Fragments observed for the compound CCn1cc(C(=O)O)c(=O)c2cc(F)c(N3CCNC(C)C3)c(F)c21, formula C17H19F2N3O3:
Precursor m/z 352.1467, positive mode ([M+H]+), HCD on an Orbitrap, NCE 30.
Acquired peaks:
44.049:6[C2H6N+] 58.065:3[C3H8N+] 84.081:4[C5H10N+] 225.083:5[C11H11F2N2O+] 237.083:4[C12H11F2N2O+] 251.099:20[C13H13F2N2O+] 265.114:100[C14H15F2N2O+] 288.150:15[C16H19FN3O+] 291.130:6[C16H17F2N2O+] 306.141:3[C16H18F2N3O+] 308.157:50[C16H20F2N3O+] 352.146:11[C17H20F2N3O3+]
